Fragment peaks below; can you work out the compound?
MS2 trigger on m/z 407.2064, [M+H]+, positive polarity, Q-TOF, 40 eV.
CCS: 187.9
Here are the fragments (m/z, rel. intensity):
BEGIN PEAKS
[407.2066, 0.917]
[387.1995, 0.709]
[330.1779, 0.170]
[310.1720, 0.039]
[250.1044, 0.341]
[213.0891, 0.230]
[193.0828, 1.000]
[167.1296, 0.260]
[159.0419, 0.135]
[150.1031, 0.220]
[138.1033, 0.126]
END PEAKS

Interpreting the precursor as [M+H]+ gives M = 407.2064 - 1.0073, i.e. 406.1991 Da.
Taking C21H25F3N4O from the 102 candidates at 10 ppm (+2.7 ppm error, RDBE 10).
Identify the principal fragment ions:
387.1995 C21H25F2N4O+, loss of hydrogen fluoride (FH)
250.1044 C14H14F2NO+, loss of C7H12FN3
213.0891 C12H12F3+, loss of C9H14N4O
193.0828 C12H11F2+, loss of C9H15FN4O
167.1296 C8H15N4+, loss of C13H11F3O
159.0419 C8H6F3+, loss of C13H20N4O
150.1031 C8H12N3+, loss of C13H14F3NO
Bond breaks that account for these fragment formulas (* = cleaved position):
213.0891 *C1(c2cccc(C(F)(F)F)c2)CCCC1
167.1296 *NCc1nnc2n1CCCCC2
150.1031 *Cc1nnc2n1CCCCC2
Structure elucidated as O=C(NCc1nnc2n1CCCCC2)C1(c2cccc(C(F)(F)F)c2)CCCC1; its formula is C21H25F3N4O.
